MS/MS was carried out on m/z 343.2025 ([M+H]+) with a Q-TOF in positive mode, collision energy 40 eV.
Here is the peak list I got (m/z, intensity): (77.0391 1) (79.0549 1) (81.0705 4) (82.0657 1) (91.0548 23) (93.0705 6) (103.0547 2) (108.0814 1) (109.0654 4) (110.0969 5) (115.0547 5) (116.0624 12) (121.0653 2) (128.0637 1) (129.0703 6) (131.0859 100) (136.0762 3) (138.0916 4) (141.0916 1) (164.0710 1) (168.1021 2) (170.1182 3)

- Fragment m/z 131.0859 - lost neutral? C10H16N2O3
- Are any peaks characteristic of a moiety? 91.0548 = benzyl/tropylium
- What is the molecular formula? C20H26N2O3
- SMILES: COC(=O)C1CC12CCN(C(=O)NCc1ccc(C3CC3)cc1)CC2
